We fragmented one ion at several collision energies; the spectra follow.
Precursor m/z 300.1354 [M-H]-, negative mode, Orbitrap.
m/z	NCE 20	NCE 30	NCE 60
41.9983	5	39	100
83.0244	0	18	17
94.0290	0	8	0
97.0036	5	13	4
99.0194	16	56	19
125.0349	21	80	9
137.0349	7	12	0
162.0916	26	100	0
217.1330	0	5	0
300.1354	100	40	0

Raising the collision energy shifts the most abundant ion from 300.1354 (C16H18N3O3-) to 41.9983 (CNO-).
{"formula": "C16H19N3O3", "name": "3-[1-(4-propylbenzoyl)azetidin-3-yl]imidazolidine-2,4-dione", "smiles": "CCCc1ccc(C(=O)N2CC(N3C(=O)CNC3=O)C2)cc1"}
